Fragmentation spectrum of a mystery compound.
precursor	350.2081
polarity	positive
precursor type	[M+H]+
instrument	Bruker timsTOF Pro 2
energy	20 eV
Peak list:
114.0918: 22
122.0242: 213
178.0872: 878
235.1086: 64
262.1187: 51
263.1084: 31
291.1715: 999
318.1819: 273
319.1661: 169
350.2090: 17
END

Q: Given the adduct [M+H]+, what is the neutral mass? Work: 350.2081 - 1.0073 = 349.2008 Da.
Tolerance 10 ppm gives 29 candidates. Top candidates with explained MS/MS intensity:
C18H27N3O4 +1.9 ppm, 99%
C13H28ClN7O2 +4.4 ppm, 58%
C9H26F3N9S +6.9 ppm, 80%
C14H23N9O2 +9.6 ppm, 80%
The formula C18H27N3O4 best accounts for the observed fragments, at +1.9 ppm and RDBE 7.
Breaking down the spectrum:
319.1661 C17H23N2O4+, loss of methylamine (CH5N)
318.1819 C17H24N3O3+, loss of methanol (CH4O)
291.1715 C16H23N2O3+, loss of C2H5NO
262.1187 C13H16N3O3+, loss of C5H12O
235.1086 C12H15N2O3+, loss of C6H13NO
178.0872 C10H12NO2+, loss of C8H16N2O2
122.0242 C6H4NO2+, loss of C12H24N2O2
What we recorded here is 2-(methoxymethyl)-N-methyl-1-[2-(2-methylpropoxy)pyridine-3-carbonyl]pyrrolidine-2-carboxamide, with formula C18H27N3O4 and SMILES CNC(=O)C1(COC)CCCN1C(=O)c1cccnc1OCC(C)C.
